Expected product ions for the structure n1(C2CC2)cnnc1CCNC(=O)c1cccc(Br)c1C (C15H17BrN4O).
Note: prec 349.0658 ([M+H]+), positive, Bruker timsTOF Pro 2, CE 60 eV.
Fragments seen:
89.039 43
90.047 96
96.056 4
120.056 2
136.087 11
168.965 100
196.959 19
